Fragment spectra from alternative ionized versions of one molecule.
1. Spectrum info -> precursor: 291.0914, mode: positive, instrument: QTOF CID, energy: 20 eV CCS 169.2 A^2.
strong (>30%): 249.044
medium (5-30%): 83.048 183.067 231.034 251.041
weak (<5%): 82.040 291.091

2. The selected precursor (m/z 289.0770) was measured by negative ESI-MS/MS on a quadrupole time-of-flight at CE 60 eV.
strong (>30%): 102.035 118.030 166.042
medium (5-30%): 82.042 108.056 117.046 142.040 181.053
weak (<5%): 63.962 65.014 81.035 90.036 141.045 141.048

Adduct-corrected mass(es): 290.0841 from 291.0914 as [M+H]+; 290.0843 from 289.0770 as [M-H]-.
Formula	C13H14N4O2S
Fragments	from the [M-H]- precursor, 108.056 C5H6N3-, 102.035 C7H4N-, 90.036 C6H4N-, 82.042 C3H4N3-
Smiles	CC(C)n1nccc1NS(=O)(=O)c1ccc(C#N)cc1
